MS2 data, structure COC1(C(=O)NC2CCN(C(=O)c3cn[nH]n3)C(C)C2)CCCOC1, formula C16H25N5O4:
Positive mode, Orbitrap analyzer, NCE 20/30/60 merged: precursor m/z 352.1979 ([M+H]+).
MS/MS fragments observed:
55.0540  30%, 81.0696  34%, 83.0488  51%, 96.0189  64%, 96.0806  100%, 111.0439  95%, 115.0752  50%, 125.0456  42%, 165.1023  37%, 193.1084  50%
236.1144  35%, 352.1980  39%
